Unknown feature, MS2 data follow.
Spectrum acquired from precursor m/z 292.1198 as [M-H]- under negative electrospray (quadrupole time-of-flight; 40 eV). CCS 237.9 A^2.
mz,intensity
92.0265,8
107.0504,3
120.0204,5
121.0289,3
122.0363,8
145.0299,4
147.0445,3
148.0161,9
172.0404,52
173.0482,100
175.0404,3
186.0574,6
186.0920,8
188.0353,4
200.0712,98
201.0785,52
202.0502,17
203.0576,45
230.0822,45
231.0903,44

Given [M-H]-, one obtains M = 292.1198 + 1.0073 = 293.1271 Da.
Note: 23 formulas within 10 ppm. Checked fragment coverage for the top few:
C8H19N7O3S +0.2 ppm, 97%
C15H19NO5 +2.6 ppm, 100%
C13H16FN5O2 -5.9 ppm, 100%
C8H16FN7O4 +7.8 ppm, 99%
C8H19F4N5S -9.1 ppm, 94%
Parsimony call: C15H19NO5 (+2.6 ppm, RDBE 7) beats C13H16FN5O2, which covers the fragments equally but needs more heteroatom kinds.
Diagnostic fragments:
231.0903 C13H13NO3-, loss of C2H5O2
230.0822 C13H12NO3-, loss of C2H6O2
203.0576 C11H9NO3-, loss of C4H9O2
202.0502 C11H8NO3-, loss of C4H10O2
200.0712 C12H10NO2-, loss of C3H8O3
173.0482 C10H7NO2-, loss of C5H11O3
172.0404 C10H6NO2-, loss of C5H12O3
The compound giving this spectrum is 1-(2,4-dimethoxybenzoyl)piperidine-2-carboxylic acid, C15H19NO5, SMILES O=C(c1ccc(OC)cc1OC)N1CCCCC1C(=O)O.
